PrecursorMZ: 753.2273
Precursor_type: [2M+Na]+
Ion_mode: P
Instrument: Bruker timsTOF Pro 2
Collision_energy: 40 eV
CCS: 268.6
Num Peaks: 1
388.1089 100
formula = C17H17F2N3O4
